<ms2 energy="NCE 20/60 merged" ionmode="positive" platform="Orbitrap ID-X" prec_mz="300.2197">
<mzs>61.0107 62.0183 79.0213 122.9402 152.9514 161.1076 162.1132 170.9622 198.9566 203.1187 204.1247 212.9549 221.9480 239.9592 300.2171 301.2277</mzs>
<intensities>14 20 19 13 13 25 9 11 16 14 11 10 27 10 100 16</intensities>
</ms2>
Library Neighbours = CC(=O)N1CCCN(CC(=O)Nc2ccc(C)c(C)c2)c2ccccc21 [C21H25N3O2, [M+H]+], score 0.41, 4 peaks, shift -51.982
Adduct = [M]+
Candidate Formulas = C19H28N2O (+0.3 ppm), C16H29FN2O2 (-3.5 ppm), C14H28F4N2 (+4.6 ppm); 4 CHNOPSFCl formulas within 5 ppm
Formula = C19H28N2O
Precursor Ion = C19H28N2O+
Fragments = 203.1187 C12H15N2O+, 161.1076 C10H13N2+
Rdbe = 7
Smiles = O=C(CCC1CCCCC1)Nc1cccc(N2CCCC2)c1
